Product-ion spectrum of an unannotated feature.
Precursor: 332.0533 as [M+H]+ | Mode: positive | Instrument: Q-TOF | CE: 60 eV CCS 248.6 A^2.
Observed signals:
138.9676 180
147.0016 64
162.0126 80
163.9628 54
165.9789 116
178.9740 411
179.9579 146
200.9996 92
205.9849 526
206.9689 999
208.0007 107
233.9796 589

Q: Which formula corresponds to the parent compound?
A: C15H13N3O2S2
Q: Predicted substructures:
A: amide, benzene ring, thiazole
Q: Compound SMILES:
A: C=CC1OCCC1C(=O)Nc1nc2ccc3scnc3c2s1
